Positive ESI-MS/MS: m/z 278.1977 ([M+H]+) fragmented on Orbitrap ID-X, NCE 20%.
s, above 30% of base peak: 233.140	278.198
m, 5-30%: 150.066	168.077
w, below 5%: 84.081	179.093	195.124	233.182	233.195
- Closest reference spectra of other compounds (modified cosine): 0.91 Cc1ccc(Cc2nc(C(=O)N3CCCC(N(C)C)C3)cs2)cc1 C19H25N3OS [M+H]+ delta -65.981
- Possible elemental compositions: C14H23N5O (+0.6 ppm), C14H31NS2 (+2.3 ppm), C11H24FN5O2 (-3.5 ppm)
- Top-ranked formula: C14H23N5O
- From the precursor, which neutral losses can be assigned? C2H7N (dimethylamine or ethylamine) to 233.140
- Peaks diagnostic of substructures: 84.081 = tetrahydropyridinium (piperidine type)
- Canonical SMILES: CN(C)c1cnc(C(=O)N2CCCC(N(C)C)C2)cn1
